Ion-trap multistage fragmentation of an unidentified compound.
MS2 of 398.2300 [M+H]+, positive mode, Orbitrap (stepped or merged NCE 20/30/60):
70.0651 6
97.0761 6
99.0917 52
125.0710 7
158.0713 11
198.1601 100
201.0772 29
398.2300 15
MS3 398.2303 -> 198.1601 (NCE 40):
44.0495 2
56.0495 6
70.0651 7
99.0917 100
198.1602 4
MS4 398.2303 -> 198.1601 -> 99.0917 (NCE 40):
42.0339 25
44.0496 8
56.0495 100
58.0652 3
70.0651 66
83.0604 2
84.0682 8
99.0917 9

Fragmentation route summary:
C20H28N7O2+ -(C10H8N4O)-> C10H20N3O+ -(C5H9NO)-> C5H11N2+
Formula: C20H27N7O2
Smiles: O=C(CN1CCN(C(=O)NCc2cccnc2-n2ccnc2)CC1)N1CCCC1
